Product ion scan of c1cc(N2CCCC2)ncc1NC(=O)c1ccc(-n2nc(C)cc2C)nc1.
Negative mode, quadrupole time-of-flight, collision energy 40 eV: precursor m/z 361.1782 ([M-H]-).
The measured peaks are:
large: [95.062 172.088]
medium: [361.178]
small: [188.083]
CCS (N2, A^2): 204.6
